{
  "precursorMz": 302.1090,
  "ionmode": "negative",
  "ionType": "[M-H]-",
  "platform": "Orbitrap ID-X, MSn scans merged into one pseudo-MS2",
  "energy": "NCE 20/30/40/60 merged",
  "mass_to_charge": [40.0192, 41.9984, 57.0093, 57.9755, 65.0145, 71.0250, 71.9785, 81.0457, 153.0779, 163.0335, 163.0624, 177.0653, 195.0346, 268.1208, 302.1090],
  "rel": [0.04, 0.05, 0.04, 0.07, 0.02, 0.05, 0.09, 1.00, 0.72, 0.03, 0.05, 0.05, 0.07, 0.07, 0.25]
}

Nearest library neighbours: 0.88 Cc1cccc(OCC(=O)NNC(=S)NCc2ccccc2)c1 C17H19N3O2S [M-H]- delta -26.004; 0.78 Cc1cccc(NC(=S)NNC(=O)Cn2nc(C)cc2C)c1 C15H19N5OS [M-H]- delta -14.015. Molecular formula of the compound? C14H17N5OS. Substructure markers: 41.9984 = cyanate. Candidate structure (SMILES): Cc1ccn(CC(=O)NNC(=S)NCc2ccccc2)n1.
